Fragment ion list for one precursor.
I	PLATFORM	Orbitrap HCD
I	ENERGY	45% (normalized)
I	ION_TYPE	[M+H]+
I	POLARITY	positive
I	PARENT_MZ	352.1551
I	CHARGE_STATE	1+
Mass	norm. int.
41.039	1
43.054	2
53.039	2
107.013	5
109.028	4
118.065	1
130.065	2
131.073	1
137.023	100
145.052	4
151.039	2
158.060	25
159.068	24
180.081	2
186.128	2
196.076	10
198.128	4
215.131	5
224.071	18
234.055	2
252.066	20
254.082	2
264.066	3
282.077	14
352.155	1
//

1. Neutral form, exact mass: 351.1471
2. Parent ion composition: C21H22NO4+
3. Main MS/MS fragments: 159.068 C10H9NO+; 158.060 C10H8NO+; 137.023 C7H5O3+
4. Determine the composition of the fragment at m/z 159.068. C10H9NO+
5. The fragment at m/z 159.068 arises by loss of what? C11H13O3
6. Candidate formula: C21H21NO4
7. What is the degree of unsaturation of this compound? 12
8. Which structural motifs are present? lactam; benzene ring
9. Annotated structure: CCCCCN1C(=O)C2(COc3cc4c(cc32)OCO4)c2ccccc21
